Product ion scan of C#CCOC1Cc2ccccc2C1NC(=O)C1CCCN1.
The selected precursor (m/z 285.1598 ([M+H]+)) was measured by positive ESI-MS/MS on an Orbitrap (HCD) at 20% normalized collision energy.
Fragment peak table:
Ion m/z | 70.065 | 115.087 | 129.070 | 143.086 | 153.070 | 171.081 | 188.107 | 285.160
Abundance | 79 | 73 | 29 | 25 | 100 | 34 | 29 | 37
